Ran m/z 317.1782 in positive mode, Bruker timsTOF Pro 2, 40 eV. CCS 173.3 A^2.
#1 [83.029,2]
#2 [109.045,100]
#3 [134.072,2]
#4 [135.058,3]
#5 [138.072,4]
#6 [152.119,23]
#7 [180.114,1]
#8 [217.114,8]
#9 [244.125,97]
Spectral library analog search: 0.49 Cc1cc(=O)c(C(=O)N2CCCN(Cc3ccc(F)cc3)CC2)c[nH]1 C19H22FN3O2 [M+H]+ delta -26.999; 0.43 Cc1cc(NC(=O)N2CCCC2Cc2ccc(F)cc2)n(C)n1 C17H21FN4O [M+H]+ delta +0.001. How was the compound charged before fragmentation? [M+H]+. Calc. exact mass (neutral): 316.1699. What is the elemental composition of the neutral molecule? C17H21FN4O. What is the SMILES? CN(C)C(=O)C1c2cnn(C)c2CCN1Cc1cccc(F)c1.
